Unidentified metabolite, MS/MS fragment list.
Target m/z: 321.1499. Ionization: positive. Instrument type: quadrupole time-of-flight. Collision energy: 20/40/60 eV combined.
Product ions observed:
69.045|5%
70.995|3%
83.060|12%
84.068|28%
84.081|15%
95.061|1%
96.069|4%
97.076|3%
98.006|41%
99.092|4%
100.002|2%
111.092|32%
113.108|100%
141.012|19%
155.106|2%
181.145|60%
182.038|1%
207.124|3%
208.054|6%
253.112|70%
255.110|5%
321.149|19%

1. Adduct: [M+H]+
2. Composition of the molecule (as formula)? C14H20N6OS
3. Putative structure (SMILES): CCN1CCN(C(=O)NCc2cscn2)CC1c1ncc[nH]1
